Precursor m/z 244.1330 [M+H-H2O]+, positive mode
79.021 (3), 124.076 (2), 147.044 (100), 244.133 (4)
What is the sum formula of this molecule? C15H19NO3. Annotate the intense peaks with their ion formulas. 147.044 C9H7O2+. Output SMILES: CC1(O)CCCN(C(=O)c2ccc3c(c2)CCO3)C1. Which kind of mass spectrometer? Orbitrap ID-X. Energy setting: 30% (normalized).
